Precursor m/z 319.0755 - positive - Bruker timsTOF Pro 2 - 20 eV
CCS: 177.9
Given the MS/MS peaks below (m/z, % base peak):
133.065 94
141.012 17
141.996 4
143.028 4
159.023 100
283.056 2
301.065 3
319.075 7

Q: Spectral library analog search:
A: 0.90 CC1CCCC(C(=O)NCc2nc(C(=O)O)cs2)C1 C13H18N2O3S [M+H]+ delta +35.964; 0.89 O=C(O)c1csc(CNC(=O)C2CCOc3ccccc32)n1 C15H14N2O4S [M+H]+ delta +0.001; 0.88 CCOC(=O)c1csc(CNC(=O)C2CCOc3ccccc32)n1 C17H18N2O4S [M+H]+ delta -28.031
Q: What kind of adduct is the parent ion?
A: [M+H]+
Q: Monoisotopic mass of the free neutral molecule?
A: 318.0674
Q: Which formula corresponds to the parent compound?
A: C15H14N2O4S
Q: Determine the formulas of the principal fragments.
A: 141.996 C5H4NO2S+, 141.012 C5H5N2OS+, 133.065 C9H9O+
Q: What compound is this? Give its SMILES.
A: O=C(Cc1ccc2c(c1)CCO2)NCc1nc(C(=O)O)cs1
